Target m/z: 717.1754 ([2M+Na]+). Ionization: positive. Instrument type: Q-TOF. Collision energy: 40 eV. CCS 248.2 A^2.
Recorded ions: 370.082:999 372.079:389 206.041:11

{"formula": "C18H18ClNO4", "smiles": "COC(=O)Cc1occc1C(=O)NC1(c2ccc(Cl)cc2)CCC1", "name": "methyl 2-(3-{[1-(4-chlorophenyl)cyclobutyl]carbamoyl}furan-2-yl)acetate"}
